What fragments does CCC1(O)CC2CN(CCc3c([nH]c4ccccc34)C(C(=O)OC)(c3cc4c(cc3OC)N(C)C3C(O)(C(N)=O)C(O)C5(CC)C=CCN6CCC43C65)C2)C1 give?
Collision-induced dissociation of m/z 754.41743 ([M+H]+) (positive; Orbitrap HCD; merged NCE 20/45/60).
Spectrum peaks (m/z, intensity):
# MZ Int. Annotation
122.09598 0.370 C8H12N+
124.11160 1.000 C8H14N+
144.08040 0.807
295.18081 0.403 C19H23N2O+
337.19069 0.371 C21H25N2O2+
355.20191 0.506 C21H27N2O3+
412.22365 0.578
754.41664 0.934 C43H56N5O7+
